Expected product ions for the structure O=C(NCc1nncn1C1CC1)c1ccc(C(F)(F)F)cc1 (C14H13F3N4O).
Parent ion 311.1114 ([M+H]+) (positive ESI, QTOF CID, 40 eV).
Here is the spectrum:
[173.022, 100] = C8H4F3O+, [145.027, 39] = C7H4F3+, [122.072, 10]
